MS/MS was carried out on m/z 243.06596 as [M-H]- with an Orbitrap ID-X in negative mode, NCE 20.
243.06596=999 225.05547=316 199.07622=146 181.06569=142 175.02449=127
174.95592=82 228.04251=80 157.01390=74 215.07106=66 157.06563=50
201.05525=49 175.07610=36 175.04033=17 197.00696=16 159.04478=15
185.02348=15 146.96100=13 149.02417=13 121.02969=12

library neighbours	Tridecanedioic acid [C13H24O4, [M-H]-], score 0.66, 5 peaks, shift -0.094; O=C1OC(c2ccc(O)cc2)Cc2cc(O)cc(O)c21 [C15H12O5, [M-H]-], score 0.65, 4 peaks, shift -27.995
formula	C14H12O4
neutral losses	H2O (water) to 225.05547; CO (carbon monoxide) to 215.07106
np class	Shikimates and Phenylpropanoids > Stilbenoids
smiles	Oc1cc(O)cc(C=Cc2c(O)cccc2O)c1
name	Gnetol
main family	Gnetaceae
